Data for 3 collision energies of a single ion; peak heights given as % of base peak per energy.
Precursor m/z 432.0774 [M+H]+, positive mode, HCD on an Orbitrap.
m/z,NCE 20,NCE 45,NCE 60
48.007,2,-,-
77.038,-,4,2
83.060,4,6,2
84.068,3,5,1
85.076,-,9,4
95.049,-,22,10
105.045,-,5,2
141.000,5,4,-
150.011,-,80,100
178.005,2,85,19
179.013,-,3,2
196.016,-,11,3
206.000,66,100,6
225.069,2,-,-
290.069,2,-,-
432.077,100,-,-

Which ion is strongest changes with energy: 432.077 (C20H19ClN3O4S+) at the low end, 150.011 (C8H5ClN+) at the high end.
1. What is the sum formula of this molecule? C20H18ClN3O4S
2. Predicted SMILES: N1(S(=O)(=O)c2ccccc2)CCN(C(=O)c2cc(=O)[nH]c3ccc(Cl)cc23)CC1
